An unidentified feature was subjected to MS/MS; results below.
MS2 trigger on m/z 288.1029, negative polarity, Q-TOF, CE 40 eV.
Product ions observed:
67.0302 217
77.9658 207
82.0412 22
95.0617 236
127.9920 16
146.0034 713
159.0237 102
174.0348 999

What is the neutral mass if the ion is [M-H]-? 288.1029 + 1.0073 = 289.1102 Da.
Formula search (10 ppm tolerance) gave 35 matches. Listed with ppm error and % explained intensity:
C10H17FN5O2P -0.7 ppm, 100%
C11H19N3O4S +1.9 ppm, 100%
C9H21FNO6P +3.9 ppm, 100%
C12H12FN7O +5.0 ppm, 91%
Candidate C11H19N3O4S preferred (+1.9 ppm, RDBE 4); candidates such as C10H17FN5O2P achieve the same coverage only with more heteroatom kinds.
Top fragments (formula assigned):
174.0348 C5H8N3O2S-, loss of C6H10O2
159.0237 C5H7N2O2S-, loss of C6H11NO2
146.0034 C3H4N3O2S-, loss of C8H14O2
95.0617 C5H7N2-, loss of C6H11NO4S
77.9658 NO2S-, loss of C11H18N2O2
67.0302 C3H3N2-, loss of C8H15NO4S
Output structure CCn1nccc1S(=O)(=O)NC(CC(C)C)C(=O)O, formula C11H19N3O4S.
